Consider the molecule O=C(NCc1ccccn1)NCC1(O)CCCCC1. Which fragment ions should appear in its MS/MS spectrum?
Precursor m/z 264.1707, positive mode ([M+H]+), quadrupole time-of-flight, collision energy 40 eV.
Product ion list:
{65.038 = 3; 92.049 = 100; 95.085 = 7; 109.076 = 30; 112.112 = 3; 135.056 = 31}
